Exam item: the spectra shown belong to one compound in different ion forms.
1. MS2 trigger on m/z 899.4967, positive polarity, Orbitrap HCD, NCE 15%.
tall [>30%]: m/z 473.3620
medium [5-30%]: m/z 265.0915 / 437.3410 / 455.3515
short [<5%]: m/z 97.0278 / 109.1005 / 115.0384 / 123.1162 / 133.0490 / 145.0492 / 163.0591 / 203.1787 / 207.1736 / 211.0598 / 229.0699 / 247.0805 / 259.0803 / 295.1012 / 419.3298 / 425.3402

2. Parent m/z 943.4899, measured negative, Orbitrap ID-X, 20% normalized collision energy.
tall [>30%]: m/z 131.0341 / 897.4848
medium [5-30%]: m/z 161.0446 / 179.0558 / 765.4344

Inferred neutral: 898.4894 from 899.4967 as [M+H]+; 898.4917 from 943.4899 as [M+HCOO]-
1. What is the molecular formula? C46H74O17
2. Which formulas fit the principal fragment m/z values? from the [M+H]+ precursor, 473.3620 C30H49O4+; 455.3515 C30H47O3+; 437.3410 C30H45O2+; 419.3298 C30H43O+; 133.0490 C5H9O4+
3. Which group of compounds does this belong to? Lipids and lipid-like molecules > Prenol lipids
4. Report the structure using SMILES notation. CC(C)=CC1COC23CC4(CO2)C(CCC2C5(C)CCC(OC6OCC(O)C(OC7OC(CO)C(O)C(O)C7O)C6OC6OC(CO)C(O)C6O)C(C)(C)C5CCC24C)C3C1(C)O
5. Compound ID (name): Bacopasaponin C
6. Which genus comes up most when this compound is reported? Bacopa
